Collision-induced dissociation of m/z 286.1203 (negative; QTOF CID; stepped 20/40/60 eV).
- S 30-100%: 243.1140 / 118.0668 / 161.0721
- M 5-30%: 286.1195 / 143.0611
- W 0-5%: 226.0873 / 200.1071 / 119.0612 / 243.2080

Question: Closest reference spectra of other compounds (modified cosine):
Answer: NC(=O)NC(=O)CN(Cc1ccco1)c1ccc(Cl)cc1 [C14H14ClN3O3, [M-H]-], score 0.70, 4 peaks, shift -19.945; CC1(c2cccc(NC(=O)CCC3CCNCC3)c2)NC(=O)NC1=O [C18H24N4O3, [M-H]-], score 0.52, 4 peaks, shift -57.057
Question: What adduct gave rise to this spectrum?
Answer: [M-H]-
Question: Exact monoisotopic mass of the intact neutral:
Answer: 287.1270
Question: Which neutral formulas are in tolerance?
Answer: C15H17N3O3 (+2.0 ppm), C13H19F2N3S (+2.8 ppm), C10H23FNO5P (-7.7 ppm), C12H21N3O3S (-9.7 ppm); 28 CHNOPSFCl formulas within 10 ppm
Question: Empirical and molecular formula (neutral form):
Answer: C15H17N3O3
Question: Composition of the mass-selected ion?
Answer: C15H16N3O3-
Question: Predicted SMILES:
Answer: CC1CC1C(=O)Nc1ccc(C2CC(=O)NC(=O)N2)cc1
Question: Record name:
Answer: N-[4-(2,6-dioxo-1,3-diazinan-4-yl)phenyl]-2-methylcyclopropane-1-carboxamide
